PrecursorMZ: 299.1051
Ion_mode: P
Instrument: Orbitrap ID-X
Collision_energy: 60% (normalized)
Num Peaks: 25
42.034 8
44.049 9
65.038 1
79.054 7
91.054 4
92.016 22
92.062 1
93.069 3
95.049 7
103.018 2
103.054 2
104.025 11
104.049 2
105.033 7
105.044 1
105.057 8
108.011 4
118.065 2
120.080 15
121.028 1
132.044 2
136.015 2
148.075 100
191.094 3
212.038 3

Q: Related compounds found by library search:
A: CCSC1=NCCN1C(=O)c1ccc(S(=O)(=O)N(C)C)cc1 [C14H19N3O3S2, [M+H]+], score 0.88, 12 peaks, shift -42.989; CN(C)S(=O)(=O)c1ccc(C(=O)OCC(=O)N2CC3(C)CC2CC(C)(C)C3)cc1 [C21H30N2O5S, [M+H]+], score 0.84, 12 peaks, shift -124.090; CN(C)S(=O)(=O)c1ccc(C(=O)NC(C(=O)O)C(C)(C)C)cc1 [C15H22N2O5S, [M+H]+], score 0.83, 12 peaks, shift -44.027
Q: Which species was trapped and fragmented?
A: [M+H]+
Q: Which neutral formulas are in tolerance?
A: C10H16F2N2O6 (+0.6 ppm), C13H18N2O4S (-3.0 ppm), C13H15FN2O5 (+4.4 ppm); 21 CHNOPSFCl formulas within 5 ppm
Q: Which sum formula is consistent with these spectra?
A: C13H18N2O4S
Q: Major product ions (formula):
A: 148.075 C9H10NO+, 120.080 C8H10N+, 104.025 C7H4O+, 92.016 C2H6NOS+, 44.049 C2H6N+
Q: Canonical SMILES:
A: CN(C)S(=O)(=O)c1ccc(C(=O)N2CC(CO)C2)cc1
